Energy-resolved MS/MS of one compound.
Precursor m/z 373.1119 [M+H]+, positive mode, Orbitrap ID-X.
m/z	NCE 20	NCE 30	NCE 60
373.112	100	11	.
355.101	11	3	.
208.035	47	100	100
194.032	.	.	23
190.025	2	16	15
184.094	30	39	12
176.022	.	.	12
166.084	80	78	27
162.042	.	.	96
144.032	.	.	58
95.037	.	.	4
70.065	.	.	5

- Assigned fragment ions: 355.101 C15H14F3N4O3+; 190.025 C8H4N3O3+; 184.094 C7H13F3NO+; 166.084 C7H11F3N+; 144.032 C8H4N2O+
- What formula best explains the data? C15H15F3N4O4
- Structure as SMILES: O=C(c1n[nH]c2ccc([N+](=O)[O-])cc12)N1CCC(C(F)(F)F)C(CO)C1
